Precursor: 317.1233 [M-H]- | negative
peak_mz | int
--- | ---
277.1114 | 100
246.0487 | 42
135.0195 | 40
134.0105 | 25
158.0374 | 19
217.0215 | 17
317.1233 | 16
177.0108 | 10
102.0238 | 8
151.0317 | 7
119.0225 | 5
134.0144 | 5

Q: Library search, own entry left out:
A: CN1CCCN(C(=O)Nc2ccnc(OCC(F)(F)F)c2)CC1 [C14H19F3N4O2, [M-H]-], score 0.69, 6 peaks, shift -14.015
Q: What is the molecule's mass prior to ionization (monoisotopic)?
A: 318.1304
Q: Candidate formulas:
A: C13H17F3N4O2 (+0.7 ppm), C15H23FO4S (+1.5 ppm), C10H24ClFN4O2S (+4.2 ppm), C12H22ClF3N2O2 (-5.1 ppm); 48 CHNOPSFCl formulas within 10 ppm
Q: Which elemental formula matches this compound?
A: C13H17F3N4O2
Q: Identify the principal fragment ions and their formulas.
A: 277.1114 C13H14FN4O2-; 177.0108 C8H2FN2O2-; 151.0317 C7H4FN2O-; 135.0195 C6H3N2O2-
Q: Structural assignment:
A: FC(F)(F)COc1cc(NC(=O)N2CC(N(C)C)C2)ccn1
Q: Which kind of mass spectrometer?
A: Bruker timsTOF Pro 2
Q: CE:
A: 40 eV
Q: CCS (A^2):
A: 177.8
